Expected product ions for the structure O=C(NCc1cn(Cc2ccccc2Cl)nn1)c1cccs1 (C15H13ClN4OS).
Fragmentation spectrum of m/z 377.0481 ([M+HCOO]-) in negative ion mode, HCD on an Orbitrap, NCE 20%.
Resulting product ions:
**abundant, > 30 %** 44.998
**less abundant, 5–30 %** 126.001 [C5H4NOS-],331.043 [C15H12ClN4OS-]
